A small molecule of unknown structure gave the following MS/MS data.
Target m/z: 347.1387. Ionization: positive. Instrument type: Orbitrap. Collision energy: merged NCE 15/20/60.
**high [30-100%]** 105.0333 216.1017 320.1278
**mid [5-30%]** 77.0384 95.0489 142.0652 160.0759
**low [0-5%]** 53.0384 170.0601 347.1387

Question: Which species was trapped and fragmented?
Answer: [M+H]+
Question: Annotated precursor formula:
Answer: C21H19N2O3+
Question: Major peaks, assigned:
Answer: 320.1278 C20H18NO3+; 216.1017 C13H14NO2+; 142.0652 C10H8N+; 105.0333 C7H5O+; 77.0384 C6H5+
Question: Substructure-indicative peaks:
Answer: 105.0333 = benzoyl, 77.0384 = phenyl
Question: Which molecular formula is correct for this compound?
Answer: C21H18N2O3
Question: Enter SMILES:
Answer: CCOC(=O)CC1(C#N)c2ccccc2C=CN1C(=O)c1ccccc1
